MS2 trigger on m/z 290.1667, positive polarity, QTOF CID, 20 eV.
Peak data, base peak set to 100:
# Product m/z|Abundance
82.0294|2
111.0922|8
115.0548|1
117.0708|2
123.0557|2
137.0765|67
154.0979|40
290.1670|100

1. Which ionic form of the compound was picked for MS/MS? [M+H]+
2. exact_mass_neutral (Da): 289.1590
3. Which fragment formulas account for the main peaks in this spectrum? 154.0979 C7H12N3O+; 137.0765 C9H10F+; 111.0922 C6H11N2+
4. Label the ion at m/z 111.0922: C6H11N2+
5. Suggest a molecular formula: C16H20FN3O
6. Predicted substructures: amide; benzene ring; pyrazole; aryl fluoride
7. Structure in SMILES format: CCc1nn(C)cc1C(=O)NC(C)c1ccc(F)c(C)c1
